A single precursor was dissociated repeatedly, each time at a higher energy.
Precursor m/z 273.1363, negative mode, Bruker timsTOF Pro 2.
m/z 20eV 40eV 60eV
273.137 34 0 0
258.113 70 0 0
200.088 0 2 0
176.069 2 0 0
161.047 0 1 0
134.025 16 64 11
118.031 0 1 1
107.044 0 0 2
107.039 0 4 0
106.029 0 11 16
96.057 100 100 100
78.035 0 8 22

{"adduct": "[M-H]-", "fragments": "258.113 C13H14N4O2-, 134.025 C7H4NO2-, 106.029 C6H4NO-, 96.057 C4H6N3-, 78.035 C5H4N-", "formula": "C14H18N4O2", "smiles": "COc1ccc(NC(=O)CCn2nc(C)nc2C)cc1"}
